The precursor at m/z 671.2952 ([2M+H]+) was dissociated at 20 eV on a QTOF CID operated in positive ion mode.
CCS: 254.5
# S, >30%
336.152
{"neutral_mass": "335.1445", "formula": "C17H19F2N3O2", "fragments": "336.152 C17H20F2N3O2+"}
